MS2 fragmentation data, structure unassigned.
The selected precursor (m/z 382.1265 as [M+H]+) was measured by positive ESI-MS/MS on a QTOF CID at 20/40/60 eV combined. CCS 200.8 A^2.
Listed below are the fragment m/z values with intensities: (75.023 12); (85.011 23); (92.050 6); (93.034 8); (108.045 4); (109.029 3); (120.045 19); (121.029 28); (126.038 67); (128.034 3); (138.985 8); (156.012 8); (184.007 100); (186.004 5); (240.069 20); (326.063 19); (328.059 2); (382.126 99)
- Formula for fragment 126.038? C6H8NS+
- What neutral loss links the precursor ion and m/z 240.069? C6H10N2S
- Molecular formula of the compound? C17H23N3O3S2
- SMILES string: Cc1nc(CCNC(=O)c2ccc(S(=O)(=O)NC(C)(C)C)cc2)cs1
